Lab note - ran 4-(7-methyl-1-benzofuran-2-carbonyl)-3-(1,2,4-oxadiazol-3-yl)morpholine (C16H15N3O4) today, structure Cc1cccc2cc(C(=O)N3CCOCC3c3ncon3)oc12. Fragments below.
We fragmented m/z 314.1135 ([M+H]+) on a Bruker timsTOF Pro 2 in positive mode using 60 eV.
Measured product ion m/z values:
103.054	100
159.044	38
77.039	24
102.047	4
CCS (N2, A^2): 169.8
